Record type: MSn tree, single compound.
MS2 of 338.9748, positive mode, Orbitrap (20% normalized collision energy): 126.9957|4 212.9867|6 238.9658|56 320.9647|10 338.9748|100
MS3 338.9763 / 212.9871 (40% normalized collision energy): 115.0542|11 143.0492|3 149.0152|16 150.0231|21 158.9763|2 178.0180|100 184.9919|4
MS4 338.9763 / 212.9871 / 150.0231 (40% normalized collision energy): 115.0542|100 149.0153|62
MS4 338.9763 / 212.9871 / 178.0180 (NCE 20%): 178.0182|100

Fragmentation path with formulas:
C14H9Cl2N2O2S+, minus C4H2N2OS gives C10H7Cl2O+, minus CClO gives C9H7Cl+
C14H9Cl2N2O2S+, minus C4H2N2OS gives C10H7Cl2O+, minus Cl gives C10H7ClO+
1. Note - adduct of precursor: [M+H]+
2. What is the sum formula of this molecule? C14H8Cl2N2O2S
3. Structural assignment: O=C(Nc1nccs1)c1ccc(-c2ccc(Cl)cc2Cl)o1
4. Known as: 5-(2,4-dichlorophenyl)-N-(1,3-thiazol-2-yl)furan-2-carboxamide
